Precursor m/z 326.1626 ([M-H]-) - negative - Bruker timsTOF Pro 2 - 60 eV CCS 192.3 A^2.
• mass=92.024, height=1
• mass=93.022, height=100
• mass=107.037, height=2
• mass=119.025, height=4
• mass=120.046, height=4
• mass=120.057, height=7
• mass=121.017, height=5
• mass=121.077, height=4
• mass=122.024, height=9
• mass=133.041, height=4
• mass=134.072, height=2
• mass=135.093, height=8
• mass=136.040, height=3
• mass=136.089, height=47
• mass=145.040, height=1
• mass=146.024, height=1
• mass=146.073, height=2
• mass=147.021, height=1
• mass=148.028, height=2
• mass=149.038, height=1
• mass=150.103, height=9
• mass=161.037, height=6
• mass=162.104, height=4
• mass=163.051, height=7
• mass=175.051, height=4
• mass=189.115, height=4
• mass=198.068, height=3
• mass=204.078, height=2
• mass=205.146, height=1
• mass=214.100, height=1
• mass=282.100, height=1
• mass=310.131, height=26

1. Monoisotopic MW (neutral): 327.1695
2. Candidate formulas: C17H21N5O2 (+1.1 ppm), C17H29NOS2 (+2.5 ppm), C9H25N7O4S (+3.1 ppm), C10H26N5O5P (+8.3 ppm), C12H19F2N9 (-10.0 ppm); 30 CHNOPSFCl formulas within 10 ppm
3. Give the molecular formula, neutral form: C17H21N5O2
4. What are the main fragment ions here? 310.131 C16H16N5O2-, 150.103 C8H12N3-, 136.089 C7H10N3-
5. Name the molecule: 5-{4-[2-(propan-2-yl)pyrimidin-4-yl]piperazine-1-carbonyl}-1,2-dihydropyridin-2-one
6. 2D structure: CC(C)c1nccc(N2CCN(C(=O)c3ccc(=O)[nH]c3)CC2)n1
